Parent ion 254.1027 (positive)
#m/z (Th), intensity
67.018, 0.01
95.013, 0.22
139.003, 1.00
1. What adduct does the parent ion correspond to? [M+H]+
2. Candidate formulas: C12H15NO5 (+1.6 ppm), C10H17F2NO2S (+2.4 ppm), C13H11N5O (-3.7 ppm), C7H16ClN5O3 (+5.0 ppm), C10H12FN5O2 (-8.2 ppm); 10 CHNOPSFCl formulas within 10 ppm
3. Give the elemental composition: C12H15NO5
4. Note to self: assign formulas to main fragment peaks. 139.003 C6H3O4+; 95.013 C5H3O2+
5. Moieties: carboxylic acid, amide, morpholine, furan
6. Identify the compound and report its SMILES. c1cc(C(=O)N2CC(C)OCC2C)oc1C(=O)O
7. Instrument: Bruker timsTOF Pro 2
8. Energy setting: 40 eV
9. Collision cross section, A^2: 156.6
